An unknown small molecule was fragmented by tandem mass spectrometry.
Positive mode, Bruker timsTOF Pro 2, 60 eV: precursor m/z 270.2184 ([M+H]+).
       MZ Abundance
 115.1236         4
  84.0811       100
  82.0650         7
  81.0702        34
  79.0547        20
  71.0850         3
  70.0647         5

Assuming [M+H]+, what neutral mass results? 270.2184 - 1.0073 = 269.2111 Da.
Got 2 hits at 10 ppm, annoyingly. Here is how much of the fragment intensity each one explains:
C14H27N3O2 +3.0 ppm, 100%
C7H24FN9O +8.7 ppm, 4%
Note: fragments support C14H27N3O2 best. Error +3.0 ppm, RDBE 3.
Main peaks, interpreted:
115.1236 C6H15N2+, loss of C8H13NO2
84.0811 C5H10N+, loss of C9H18N2O2; tetrahydropyridinium (piperidine type)
82.0650 C5H8N+, loss of C9H20N2O2
81.0702 C6H9+, loss of C8H19N3O2
79.0547 C6H7+, loss of C8H21N3O2
71.0850 C5H11+, loss of C9H17N3O2
70.0647 C4H8N+, loss of C10H20N2O2
Putative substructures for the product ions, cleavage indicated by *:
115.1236 *N1CCC(NC)CC1
82.0650 *C1CCN(*)CC1
71.0850 *CCC(C)C
Confirmed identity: 4-methyl-N-{2-[4-(methylamino)piperidin-1-yl]-2-oxoethyl}pentanamide, C14H27N3O2, CNC1CCN(C(=O)CNC(=O)CCC(C)C)CC1
